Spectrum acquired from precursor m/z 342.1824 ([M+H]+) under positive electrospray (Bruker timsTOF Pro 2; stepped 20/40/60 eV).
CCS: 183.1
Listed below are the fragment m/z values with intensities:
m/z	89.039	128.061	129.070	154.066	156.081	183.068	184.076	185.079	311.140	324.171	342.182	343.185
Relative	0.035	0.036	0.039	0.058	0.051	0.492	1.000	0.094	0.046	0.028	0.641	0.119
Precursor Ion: C19H24N3O3+
Formula: C19H23N3O3
Rdbe: 10
Groups: amide; alcohol; tertiary amine; benzene ring; pyridine; pyrrolidine
Smiles: c1ccnc(Oc2cccc(CN3CC(O)C(CC(=O)NC)C3)c2)c1
